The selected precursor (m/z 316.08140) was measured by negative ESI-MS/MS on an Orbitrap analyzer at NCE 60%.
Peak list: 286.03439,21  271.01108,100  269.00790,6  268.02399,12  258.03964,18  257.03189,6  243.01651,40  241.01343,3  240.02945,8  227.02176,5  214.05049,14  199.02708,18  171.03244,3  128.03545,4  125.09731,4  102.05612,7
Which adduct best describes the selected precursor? [M-H]-
Monoisotopic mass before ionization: 317.0899
Top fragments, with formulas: 286.03439 C14H8NO6-; 268.02399 C14H6NO5-; 258.03964 C13H8NO5-; 257.03189 C13H7NO5-; 240.02945 C13H6NO4-
Give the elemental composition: C16H15NO6
Sum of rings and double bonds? 10
How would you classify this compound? Benzoquinolines
Natural-product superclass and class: Alkaloids > Anthranilic acid alkaloids > Acridone alkaloids
Does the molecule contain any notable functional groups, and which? phenol, methoxy, benzene ring, pyridine
Tentative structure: c1(OC)c(O)cc(O)c2c(=O)c3ccc(O)c(OC)c3n(C)c12
What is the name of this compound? buxifoliadine-H
